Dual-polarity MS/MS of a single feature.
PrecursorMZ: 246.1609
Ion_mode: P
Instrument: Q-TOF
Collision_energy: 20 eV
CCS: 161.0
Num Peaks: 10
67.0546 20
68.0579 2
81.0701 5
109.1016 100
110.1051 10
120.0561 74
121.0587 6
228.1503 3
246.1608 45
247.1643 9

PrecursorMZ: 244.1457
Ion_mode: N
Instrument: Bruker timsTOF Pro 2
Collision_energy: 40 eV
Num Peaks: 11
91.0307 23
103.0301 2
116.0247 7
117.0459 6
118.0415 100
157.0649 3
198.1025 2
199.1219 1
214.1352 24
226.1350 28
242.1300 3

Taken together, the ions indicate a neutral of 245.1536 from 246.1609 as [M+H]+, 245.1530 from 244.1457 as [M-H]-.
Composition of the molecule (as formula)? C14H19N3O
What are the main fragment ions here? from the [M+H]+ precursor, 120.0561 C6H6N3+, 109.1016 C8H13+, 81.0701 C6H9+, 67.0546 C5H7+
Structure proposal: N#Cc1ccc(NC2CCCCC2CCO)nc1
